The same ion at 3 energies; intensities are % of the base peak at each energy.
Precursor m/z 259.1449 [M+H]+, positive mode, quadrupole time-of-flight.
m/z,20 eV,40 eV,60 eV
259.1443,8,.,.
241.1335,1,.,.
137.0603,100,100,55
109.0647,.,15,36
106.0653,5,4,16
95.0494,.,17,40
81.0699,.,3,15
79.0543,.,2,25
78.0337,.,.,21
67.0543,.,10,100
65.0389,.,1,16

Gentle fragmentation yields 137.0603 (C8H9O2+) as the main ion, while stronger fragmentation makes 67.0543 (C5H7+) the main ion.
Q: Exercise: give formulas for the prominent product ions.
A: 137.0603 C8H9O2+; 109.0647 C7H9O+; 106.0653 C7H8N+; 95.0494 C6H7O+; 81.0699 C6H9+; 79.0543 C6H7+; 78.0337 C5H4N+; 67.0543 C5H7+
Q: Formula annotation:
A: C15H18N2O2
Q: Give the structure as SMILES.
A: Cc1oc(C)c(C(=O)NC(C)c2ccccn2)c1C
